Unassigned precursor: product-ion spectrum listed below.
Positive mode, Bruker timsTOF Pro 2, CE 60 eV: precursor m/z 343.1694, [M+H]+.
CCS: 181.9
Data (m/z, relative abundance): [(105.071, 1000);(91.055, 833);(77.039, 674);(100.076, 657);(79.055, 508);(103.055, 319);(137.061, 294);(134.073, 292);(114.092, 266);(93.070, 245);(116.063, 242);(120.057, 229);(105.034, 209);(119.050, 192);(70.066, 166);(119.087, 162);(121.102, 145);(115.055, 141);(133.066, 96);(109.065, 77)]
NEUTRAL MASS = 342.1613
DIAGNOSTIC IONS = 100.076 = methylene-morpholinium; 77.039 = phenyl
FORMULA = C16H26N2O4S
GROUPS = tertiary amine; sulfonamide; benzene ring; morpholine
SMILES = CCOc1ccc(S(=O)(=O)NCCN2CCOCC2)c(C)c1C
